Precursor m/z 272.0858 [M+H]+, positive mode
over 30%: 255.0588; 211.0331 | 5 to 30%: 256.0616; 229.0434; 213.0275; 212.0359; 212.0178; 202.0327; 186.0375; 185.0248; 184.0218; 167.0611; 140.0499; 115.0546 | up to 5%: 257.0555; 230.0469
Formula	C14H13N3OS
Rdbe	10
Smiles	NCCn1cnc2scc(-c3ccccc3)c2c1=O
Name	3-(2-aminoethyl)-5-phenyl-3H,4H-thieno[2,3-d]pyrimidin-4-one
Instrument	Bruker timsTOF Pro 2
Collision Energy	40 eV
Ccs	165.9
